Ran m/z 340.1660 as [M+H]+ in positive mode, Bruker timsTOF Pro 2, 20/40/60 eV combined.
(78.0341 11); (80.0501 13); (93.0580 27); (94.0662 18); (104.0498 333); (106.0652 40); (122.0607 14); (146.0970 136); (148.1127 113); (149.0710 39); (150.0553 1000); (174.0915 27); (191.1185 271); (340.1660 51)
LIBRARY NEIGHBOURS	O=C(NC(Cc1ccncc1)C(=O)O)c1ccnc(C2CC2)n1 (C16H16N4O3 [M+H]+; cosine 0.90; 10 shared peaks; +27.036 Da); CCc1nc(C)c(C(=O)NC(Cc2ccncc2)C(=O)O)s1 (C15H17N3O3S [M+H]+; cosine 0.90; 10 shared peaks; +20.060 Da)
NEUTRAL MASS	339.1583
FORMULA	C19H21N3O3
FRAGMENTS	191.1185 C11H15N2O+; 150.0553 C8H8NO2+; 148.1127 C10H14N+; 146.0970 C10H12N+; 104.0498 C7H6N+
GROUPS	carboxylic acid, amide, aniline nitrogen, benzene ring, pyridine, pyrrolidine
NAME	3-(pyridin-4-yl)-2-{[3-(pyrrolidin-1-yl)phenyl]formamido}propanoic acid
SMILES	O=C(NC(Cc1ccncc1)C(=O)O)c1cccc(N2CCCC2)c1
